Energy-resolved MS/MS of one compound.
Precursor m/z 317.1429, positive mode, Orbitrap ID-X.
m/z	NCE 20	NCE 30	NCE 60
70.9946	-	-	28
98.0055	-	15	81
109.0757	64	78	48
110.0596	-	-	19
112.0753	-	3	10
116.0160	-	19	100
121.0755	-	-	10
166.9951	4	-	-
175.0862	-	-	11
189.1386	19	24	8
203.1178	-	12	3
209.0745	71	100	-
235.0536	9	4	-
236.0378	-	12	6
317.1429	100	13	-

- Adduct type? [M+H]+
- Major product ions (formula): 209.0745 C10H13N2OS+; 203.1178 C12H15N2O+; 189.1386 C12H17N2+; 175.0862 C10H11N2O+; 121.0755 C7H9N2+; 110.0596 C6H8NO+; 109.0757 C6H9N2+; 98.0055 C4H4NS+
- what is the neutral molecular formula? C16H20N4OS
- Connectivity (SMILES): Cc1cccc(NC(=O)C2CCCN(Cc3cscn3)C2)n1
